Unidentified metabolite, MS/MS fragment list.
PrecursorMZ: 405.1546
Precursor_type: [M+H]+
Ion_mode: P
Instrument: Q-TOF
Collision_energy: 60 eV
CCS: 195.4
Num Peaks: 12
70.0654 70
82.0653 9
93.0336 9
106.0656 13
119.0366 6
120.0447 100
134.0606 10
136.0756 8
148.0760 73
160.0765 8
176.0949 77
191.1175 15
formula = C20H19F3N4O2
smiles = Oc1ccccc1N1CCN(Cc2nc(-c3cccc(C(F)(F)F)c3)no2)CC1
